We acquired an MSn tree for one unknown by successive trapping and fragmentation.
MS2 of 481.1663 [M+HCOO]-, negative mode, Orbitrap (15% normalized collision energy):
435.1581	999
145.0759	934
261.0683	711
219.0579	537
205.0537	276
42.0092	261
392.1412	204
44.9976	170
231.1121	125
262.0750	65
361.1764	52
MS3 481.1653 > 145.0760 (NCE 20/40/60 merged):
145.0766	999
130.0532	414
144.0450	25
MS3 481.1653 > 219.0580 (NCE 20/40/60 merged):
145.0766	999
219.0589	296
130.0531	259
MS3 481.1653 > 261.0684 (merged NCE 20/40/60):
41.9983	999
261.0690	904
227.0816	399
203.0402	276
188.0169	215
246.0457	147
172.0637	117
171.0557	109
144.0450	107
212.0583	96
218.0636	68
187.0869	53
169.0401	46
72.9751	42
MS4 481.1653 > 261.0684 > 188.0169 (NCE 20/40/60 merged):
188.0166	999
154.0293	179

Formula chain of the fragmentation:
C23H25N6O4S- -(C14H16N4O4S)-> C9H9N2-
C23H25N6O4S- -(C14H16NO4)-> C9H9N5S-
Which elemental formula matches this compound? C22H24N6O2S. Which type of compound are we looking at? Azoles / Tetrazoles. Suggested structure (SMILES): CCc1ccccc1-n1nnnc1SCC(=O)NCCc1c[nH]c2cc(OC)ccc12. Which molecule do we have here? 2-[1-(2-ethylphenyl)tetrazol-5-yl]sulfanyl-N-[2-(6-methoxy-1H-indol-3-yl)ethyl]acetamide.
